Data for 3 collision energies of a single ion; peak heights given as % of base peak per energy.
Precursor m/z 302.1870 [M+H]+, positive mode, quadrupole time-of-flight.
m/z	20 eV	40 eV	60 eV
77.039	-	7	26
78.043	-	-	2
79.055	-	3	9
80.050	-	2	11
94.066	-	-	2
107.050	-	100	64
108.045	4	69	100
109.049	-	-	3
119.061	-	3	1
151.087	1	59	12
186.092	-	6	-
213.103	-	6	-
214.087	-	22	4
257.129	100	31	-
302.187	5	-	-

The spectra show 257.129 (C15H17N2O2+) as the strongest signal at low energy, with 108.045 (C6H6NO+) taking its place at high energy.
Identify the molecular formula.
C17H23N3O2
Candidate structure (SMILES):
CN(C)CCN(Cc1cccc(O)c1)C(=O)c1ccn(C)c1
